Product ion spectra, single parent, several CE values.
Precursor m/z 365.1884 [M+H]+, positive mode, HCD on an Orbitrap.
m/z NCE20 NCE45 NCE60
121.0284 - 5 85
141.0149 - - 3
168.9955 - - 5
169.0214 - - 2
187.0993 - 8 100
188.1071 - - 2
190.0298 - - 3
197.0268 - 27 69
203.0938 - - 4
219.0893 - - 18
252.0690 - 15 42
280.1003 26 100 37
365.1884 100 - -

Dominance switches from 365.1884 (C19H29N2O3S+) to 187.0993 (C12H13NO+) across the collision energy range.
Elemental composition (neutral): C19H28N2O3S
Proposed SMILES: CCS(=O)(=O)c1ccc(C(=O)N2CCCC2CN2CCCCC2)cc1
